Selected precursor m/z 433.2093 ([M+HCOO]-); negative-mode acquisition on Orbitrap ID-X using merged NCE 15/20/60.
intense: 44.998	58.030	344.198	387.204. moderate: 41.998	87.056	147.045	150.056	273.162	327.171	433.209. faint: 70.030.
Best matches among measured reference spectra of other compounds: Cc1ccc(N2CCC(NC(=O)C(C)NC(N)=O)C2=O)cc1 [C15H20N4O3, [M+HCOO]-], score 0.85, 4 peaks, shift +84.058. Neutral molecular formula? C20H28N4O4. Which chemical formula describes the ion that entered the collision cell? C21H29N4O6-. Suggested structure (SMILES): COc1cc(C)ccc1C(=O)N1CCC2(NC(=O)CCNC(N)=O)CCCC12.
